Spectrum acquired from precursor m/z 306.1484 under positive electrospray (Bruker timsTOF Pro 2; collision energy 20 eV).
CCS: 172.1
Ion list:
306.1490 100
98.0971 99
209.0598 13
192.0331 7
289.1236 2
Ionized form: [M+H]+. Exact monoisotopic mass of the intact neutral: 305.1407. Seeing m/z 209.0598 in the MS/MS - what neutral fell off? C6H11N. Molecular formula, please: C15H20ClN5. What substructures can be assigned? secondary amine; benzene ring; piperidine; aryl chloride. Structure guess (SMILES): c1cc(Cl)cc(-n2cncn2)c1CNC1CCNC(C)C1. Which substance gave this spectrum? N-{[4-chloro-2-(1H-1,2,4-triazol-1-yl)phenyl]methyl}-2-methylpiperidin-4-amine.
